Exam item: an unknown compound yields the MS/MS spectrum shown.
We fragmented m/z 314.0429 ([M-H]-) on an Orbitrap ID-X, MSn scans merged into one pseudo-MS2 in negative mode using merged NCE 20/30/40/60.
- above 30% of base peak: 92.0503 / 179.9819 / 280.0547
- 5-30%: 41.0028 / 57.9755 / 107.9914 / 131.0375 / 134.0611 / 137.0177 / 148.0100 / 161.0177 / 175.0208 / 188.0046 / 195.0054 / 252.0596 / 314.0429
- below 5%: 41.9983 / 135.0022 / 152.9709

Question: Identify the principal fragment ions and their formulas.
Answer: 195.0054 C8H7N2S2-, 179.9819 C7H4N2S2-, 92.0503 C6H6N-
Question: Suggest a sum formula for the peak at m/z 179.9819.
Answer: C7H4N2S2-
Question: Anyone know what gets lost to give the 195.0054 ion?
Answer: C7H5NO
Question: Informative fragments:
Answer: 41.9983 = cyanate
Question: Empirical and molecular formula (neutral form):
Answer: C15H13N3OS2
Question: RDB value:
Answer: 11
Question: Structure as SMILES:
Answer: C(SCC(=O)Nc1ccccc1)c1ccc2nsnc2c1
